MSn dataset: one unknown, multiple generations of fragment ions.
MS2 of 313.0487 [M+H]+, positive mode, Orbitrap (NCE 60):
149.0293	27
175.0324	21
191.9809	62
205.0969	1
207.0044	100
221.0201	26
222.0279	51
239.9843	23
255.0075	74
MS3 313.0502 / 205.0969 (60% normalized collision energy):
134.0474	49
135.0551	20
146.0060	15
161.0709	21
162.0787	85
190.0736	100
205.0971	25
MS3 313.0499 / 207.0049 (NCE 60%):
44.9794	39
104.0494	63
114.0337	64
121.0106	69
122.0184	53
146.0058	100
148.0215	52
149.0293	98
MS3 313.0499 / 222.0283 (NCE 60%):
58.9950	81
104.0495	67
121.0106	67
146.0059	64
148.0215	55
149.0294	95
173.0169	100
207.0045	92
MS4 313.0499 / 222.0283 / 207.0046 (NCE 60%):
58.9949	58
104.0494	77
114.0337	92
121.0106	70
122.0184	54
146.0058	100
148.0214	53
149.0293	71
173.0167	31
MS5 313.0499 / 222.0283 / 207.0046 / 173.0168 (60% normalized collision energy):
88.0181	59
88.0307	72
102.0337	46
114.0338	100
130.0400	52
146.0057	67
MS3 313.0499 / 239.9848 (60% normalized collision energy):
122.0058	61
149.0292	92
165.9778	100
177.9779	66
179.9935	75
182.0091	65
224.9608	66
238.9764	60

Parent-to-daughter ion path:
C13H17N2OS3+, minus C4H10OS gives C9H7N2S2+
C13H17N2OS3+, minus C3H7OS gives C10H10N2S2+, minus CH3 gives C9H7N2S2+, minus H2S gives C9H5N2S+
C13H17N2OS3+, minus C4H9O gives C9H8N2S3+
Question: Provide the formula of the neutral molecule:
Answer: C13H16N2OS3
Question: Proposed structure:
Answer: CSc1nc(SC)c2c3c(sc2n1)COC(C)(C)C3
Question: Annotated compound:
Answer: 6,6-dimethyl-2,4-bis(methylsulfanyl)-5,8-dihydro-6H-pyrano[4',3':4,5]thieno[2,3-d]pyrimidine
